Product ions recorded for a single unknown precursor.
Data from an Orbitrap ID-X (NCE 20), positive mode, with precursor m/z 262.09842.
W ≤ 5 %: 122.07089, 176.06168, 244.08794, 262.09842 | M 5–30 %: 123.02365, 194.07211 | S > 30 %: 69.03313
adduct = [M+H]+
neutral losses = H2O (water) to 244.08794
formula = C13H12FN3O2
smiles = O=C(NCc1noc(-c2ccc(F)cc2)n1)C1CC1
